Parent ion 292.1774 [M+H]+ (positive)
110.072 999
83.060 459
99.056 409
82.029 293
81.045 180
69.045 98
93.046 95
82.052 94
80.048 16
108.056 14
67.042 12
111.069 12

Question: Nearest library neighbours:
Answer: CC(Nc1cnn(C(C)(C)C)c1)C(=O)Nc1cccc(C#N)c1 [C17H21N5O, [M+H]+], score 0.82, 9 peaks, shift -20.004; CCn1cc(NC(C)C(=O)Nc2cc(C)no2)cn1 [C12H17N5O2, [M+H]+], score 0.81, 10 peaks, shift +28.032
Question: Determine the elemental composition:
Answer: C14H21N5O2
Question: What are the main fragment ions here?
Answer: 110.072 C5H8N3+; 99.056 C4H7N2O+; 83.060 C4H7N2+
Question: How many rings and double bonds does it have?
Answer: 7
Question: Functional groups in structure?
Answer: amide, pyrazole
Question: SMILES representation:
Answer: CC(C)(C)n1cc(NC(C)C(=O)Nc2cc(C)no2)cn1
Question: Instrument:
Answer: Bruker timsTOF Pro 2
Question: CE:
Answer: 60 eV
Question: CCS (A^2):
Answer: 171.1
